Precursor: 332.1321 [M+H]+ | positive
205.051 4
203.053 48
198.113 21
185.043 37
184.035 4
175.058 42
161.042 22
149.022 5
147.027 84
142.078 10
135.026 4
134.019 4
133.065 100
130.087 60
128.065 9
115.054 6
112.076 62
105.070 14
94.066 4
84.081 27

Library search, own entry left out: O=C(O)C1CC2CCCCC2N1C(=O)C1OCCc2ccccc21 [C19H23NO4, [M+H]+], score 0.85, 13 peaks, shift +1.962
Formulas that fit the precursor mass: C18H21NO3S (+1.8 ppm), C15H23Cl2N3O (+9.1 ppm), C11H22FNO9 (-9.2 ppm); 57 CHNOPSFCl formulas within 10 ppm
Which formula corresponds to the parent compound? C18H21NO3S
Formula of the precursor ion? C18H22NO3S+
Compound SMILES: O=C(O)C1CCN(C(=O)CCCc2csc3ccccc23)CC1
Which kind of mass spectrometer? Bruker timsTOF Pro 2
Collision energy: 40 eV
CCS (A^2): 172.9
